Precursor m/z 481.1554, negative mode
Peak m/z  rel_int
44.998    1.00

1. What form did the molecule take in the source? [M+HCOO]-
2. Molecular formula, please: C20H25FN4O4S
3. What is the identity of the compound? 4-({5-[4-(4-FLUOROPHENYL)PIPERAZINE-1-CARBONYL]-1-METHYL-1H-PYRROL-3-YL}SULFONYL)MORPHOLINE
4. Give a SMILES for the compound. Cn1cc(S(=O)(=O)N2CCOCC2)cc1C(=O)N1CCN(c2ccc(F)cc2)CC1
5. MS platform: Orbitrap ID-X
6. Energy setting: 60% (normalized)
